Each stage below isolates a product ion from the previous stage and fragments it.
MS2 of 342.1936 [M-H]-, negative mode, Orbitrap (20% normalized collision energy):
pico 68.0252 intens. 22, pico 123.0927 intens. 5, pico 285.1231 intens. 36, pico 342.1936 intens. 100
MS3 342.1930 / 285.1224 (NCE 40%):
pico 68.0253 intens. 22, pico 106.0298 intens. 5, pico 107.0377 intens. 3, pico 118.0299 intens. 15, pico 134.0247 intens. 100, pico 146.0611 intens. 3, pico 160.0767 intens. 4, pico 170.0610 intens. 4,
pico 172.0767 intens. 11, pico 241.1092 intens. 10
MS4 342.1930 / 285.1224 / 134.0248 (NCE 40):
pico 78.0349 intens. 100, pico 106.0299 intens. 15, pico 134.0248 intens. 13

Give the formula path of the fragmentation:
C18H24N5O2-, minus C4H9 gives C14H15N5O2-, minus C7H11N4 gives C7H4NO2-
FORMULA	C18H25N5O2
SMILES	CCCCOc1ccc(NC(=O)N2CCC(n3ccnn3)CC2)cc1
NAME	N-(4-butoxyphenyl)-4-(1H-1,2,3-triazol-1-yl)piperidine-1-carboxamide
